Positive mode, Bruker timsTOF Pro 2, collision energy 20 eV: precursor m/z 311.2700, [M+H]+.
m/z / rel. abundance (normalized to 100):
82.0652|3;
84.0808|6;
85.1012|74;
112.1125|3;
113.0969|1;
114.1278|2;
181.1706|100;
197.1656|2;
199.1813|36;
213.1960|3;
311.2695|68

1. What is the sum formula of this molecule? C18H34N2O2
2. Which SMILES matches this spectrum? CC(C)CCC(=O)NCC1CCN(C(=O)C(C)(C)C(C)C)C1
3. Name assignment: 4-methyl-N-{[1-(2,2,3-trimethylbutanoyl)pyrrolidin-3-yl]methyl}pentanamide
